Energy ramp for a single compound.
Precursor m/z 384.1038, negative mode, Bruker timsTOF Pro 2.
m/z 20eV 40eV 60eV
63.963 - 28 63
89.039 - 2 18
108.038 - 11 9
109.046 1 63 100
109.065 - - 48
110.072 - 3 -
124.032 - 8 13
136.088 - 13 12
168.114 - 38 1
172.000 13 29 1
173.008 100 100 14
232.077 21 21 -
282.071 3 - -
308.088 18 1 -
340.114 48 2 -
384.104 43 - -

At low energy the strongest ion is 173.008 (C7H6FO2S-), but at high energy 109.046 (C7H6F-) outgrows it.
Adduct: [M-H]-
Fragments: 340.114 C15H19FN3O3S-, 308.088 C14H15FN3O2S-, 173.008 C7H6FO2S-, 168.114 C8H14N3O-, 136.088 C7H10N3-, 109.065 C7H9O-, 109.046 C7H6F-, 108.038 C7H5F-
Formula: C16H20FN3O5S
Smiles: COCCn1nc(C)c(NS(=O)(=O)c2cc(F)c(C)c(C(=O)O)c2)c1C
